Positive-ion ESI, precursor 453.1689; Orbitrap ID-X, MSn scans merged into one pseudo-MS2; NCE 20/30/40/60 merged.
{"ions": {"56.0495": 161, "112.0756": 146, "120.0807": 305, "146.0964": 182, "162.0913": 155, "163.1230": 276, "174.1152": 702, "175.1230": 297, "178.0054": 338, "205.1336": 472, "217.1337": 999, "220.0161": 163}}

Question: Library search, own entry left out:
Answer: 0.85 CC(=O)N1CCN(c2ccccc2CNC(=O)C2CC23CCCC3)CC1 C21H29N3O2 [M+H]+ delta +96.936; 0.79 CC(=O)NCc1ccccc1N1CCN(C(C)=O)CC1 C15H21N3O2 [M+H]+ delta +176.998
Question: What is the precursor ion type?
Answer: [M+H]+
Question: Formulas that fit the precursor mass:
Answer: C24H25ClN4O3 (+0.2 ppm), C12H30FN6O7PS (-0.5 ppm), C15H26F5N4O4P (+1.0 ppm), C27H26F2O2S (-1.2 ppm); 130 CHNOPSFCl formulas within 5 ppm
Question: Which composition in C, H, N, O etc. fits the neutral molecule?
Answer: C24H25ClN4O3
Question: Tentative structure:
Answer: CC(=O)N1CCN(c2ccccc2CNC(=O)c2c(-c3ccccc3Cl)noc2C)CC1
